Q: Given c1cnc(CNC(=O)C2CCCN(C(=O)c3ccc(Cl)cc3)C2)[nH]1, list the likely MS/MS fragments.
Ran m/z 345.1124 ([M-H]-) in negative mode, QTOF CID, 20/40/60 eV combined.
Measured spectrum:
strong (>30%): 265.075
medium (5-30%): 98.061 111.001 154.007 222.069 345.113
Ion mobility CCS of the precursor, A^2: 182.1
